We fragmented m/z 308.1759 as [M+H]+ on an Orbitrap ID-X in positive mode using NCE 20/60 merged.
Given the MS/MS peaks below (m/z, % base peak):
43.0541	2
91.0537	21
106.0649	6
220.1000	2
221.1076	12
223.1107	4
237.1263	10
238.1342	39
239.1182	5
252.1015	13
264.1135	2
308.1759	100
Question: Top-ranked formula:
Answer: C19H21N3O
Question: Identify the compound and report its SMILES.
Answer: C(CC)C(=O)Nc1cc(-c2nc3ccc(C)cc3[nH]2)ccc1C
Question: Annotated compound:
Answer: N-[2-METHYL-5-(6-METHYL-1H-1,3-BENZODIAZOL-2-YL)PHENYL]BUTANAMIDE
